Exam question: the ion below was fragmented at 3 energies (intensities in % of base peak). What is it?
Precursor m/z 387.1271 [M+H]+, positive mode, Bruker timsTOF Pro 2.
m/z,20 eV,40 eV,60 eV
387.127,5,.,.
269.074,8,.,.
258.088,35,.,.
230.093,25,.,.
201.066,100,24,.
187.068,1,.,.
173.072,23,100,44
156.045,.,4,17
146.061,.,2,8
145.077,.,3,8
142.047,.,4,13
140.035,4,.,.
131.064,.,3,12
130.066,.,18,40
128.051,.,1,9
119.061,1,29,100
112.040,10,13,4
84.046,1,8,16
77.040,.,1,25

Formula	C19H16F2N4O3
Smiles	O=C(CCc1nc(-c2ccccc2)no1)NCC(=O)Nc1ccc(F)c(F)c1
